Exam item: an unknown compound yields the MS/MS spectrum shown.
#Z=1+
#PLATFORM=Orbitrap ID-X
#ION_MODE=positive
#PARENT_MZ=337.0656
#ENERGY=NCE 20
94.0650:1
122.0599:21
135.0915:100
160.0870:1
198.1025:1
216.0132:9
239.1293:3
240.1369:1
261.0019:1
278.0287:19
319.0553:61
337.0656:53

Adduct [M+H]+ -> M = 337.0656 - 1.0073 = 336.0583 Da
Allowing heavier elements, C14H17BrN4O fits at -0.7 ppm (RDBE 8).
Formulas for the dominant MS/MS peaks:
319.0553 C14H16BrN4+, loss of water (H2O)
239.1293 C14H15N4+, loss of BrH3O
216.0132 C7H11BrN3+, loss of C7H7NO
135.0915 C8H11N2+, loss of C6H7BrN2O
122.0599 C7H8NO+, loss of C7H10BrN3
The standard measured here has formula C14H17BrN4O and structure CN(CC(O)c1cccnc1)c1nc(C)nc(C)c1Br.
